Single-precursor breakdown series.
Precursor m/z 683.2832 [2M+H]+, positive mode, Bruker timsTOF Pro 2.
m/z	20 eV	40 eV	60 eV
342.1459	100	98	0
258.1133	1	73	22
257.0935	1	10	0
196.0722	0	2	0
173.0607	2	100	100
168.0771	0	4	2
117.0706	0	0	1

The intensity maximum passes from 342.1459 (C18H20N3O4+) at low energy to 173.0607 (C11H9O2+) at high energy.
Base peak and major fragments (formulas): 342.1459 C18H20N3O4+, 258.1133 C15H16NO3+, 173.0607 C11H9O2+
Q: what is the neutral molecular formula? C18H19N3O4
Annotated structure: Cc1nnc(C2COCCN2C(=O)c2cc3cc(C)c(C)cc3o2)o1
